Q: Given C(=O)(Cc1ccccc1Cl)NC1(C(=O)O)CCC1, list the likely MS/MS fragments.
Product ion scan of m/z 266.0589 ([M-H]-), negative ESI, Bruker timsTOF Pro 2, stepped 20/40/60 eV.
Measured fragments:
266.0584 7 C13H13ClNO3-
114.0567 100 C5H8NO2-
96.0447 10 C5H6NO-
86.0243 7 C3H4NO2-
CCS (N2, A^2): 165.2
